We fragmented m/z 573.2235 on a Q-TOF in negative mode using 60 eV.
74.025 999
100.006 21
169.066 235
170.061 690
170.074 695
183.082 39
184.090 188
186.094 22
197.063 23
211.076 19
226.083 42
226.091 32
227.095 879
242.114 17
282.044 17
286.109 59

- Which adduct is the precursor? [2M-H]-
- Neutral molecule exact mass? 287.1158
- Assigned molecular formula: C16H17NO4
- What's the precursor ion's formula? C32H33N2O8-
- What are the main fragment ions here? 286.109 C16H16NO4-, 184.090 C13H12O-, 170.074 C12H10O-, 169.066 C12H9O-, 74.025 C2H4NO2-
- Which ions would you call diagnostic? 74.025 = glycinate
- In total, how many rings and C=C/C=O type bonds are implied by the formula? 9
- SMILES: COc1ccc2cc(C(C)C(=O)NCC(=O)O)ccc2c1
- What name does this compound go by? 2-[(2S)-2-(6-methoxynaphthalen-2-yl)propanamido]acetic acid
